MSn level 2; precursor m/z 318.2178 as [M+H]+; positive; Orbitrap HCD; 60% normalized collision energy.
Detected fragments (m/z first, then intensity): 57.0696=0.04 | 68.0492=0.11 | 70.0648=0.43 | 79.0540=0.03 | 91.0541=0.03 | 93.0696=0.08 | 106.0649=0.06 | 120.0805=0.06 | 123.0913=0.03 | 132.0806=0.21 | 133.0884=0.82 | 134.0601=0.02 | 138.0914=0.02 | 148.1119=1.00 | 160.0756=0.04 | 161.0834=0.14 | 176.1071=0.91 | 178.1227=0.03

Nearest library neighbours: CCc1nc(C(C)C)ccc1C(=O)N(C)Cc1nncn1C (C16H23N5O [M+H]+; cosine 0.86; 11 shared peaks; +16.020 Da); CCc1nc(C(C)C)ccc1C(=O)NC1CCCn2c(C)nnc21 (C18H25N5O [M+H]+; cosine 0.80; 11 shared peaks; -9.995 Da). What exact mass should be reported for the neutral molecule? 317.2103. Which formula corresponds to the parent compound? C18H27N3O2. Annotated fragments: 176.1071 C11H14NO+; 148.1119 C10H14N+; 133.0884 C9H11N+. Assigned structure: CCc1nc(C(C)C)ccc1C(=O)N1CCCN(C(C)=O)CC1.
